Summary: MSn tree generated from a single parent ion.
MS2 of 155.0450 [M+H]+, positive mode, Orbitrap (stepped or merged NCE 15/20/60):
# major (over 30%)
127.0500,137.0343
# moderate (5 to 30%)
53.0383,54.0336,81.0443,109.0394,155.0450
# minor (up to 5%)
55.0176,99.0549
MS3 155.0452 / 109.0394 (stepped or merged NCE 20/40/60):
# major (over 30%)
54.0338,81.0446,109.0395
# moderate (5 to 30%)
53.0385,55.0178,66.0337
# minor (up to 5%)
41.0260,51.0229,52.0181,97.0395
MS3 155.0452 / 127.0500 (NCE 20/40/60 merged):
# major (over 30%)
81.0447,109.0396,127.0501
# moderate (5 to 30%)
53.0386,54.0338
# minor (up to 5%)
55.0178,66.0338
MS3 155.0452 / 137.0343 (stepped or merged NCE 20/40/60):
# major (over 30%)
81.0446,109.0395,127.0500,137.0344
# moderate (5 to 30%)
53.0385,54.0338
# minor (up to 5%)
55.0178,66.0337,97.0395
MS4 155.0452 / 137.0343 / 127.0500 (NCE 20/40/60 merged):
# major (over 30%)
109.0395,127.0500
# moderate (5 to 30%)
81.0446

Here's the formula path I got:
C6H7N2O3+, minus CH2O2 gives C5H5N2O+
C6H7N2O3+, minus CO gives C5H7N2O2+
C6H7N2O3+, minus H2O gives C6H5N2O2+
Formula	C6H6N2O3
Smiles	C(=O)(O)Cc1ccn[nH]c1=O
